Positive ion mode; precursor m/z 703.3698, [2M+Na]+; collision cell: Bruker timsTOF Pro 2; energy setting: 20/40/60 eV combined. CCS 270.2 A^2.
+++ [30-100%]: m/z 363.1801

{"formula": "C19H24N4O2", "fragments": "363.1801 C19H24N4NaO2+"}
